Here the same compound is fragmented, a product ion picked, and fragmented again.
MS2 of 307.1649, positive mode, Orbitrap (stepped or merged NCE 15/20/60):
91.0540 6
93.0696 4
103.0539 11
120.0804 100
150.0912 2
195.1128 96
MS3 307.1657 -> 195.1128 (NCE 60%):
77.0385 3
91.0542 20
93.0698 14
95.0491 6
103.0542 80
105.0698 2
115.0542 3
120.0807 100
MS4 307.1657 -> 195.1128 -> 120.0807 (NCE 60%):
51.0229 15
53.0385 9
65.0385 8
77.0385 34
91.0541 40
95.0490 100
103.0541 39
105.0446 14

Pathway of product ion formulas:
C16H23N2O4+ -(C6H8O2)-> C10H15N2O2+ -(C2H5NO2)-> C8H10N+
Note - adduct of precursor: [M+H]+. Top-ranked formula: C16H22N2O4. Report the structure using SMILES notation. NC(=O)C(O)C(Cc1ccccc1)NC(=O)OC1CCCC1.
